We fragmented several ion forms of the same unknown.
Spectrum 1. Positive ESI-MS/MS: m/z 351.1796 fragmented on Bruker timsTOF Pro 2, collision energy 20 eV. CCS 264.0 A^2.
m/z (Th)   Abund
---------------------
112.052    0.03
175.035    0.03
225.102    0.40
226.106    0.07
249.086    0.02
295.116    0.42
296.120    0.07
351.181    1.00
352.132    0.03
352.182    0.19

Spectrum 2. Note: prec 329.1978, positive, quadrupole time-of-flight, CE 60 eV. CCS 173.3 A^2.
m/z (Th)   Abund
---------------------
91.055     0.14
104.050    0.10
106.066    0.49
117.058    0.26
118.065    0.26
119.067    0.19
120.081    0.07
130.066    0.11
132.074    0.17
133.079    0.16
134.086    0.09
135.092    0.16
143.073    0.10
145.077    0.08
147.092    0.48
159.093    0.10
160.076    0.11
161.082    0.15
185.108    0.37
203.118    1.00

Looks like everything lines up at 328.1904 from 351.1796 as [M+Na]+; 328.1905 from 329.1978 as [M+H]+ neutral.
Formula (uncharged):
C18H24N4O2
Assigned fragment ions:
from the [M+Na]+ precursor, 295.116 C14H16N4NaO2+, 225.102 C14H13N2O+
Inferred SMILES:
CC(Nc1cccc(N2CCCC2=O)c1)c1nc(C(C)(C)C)no1
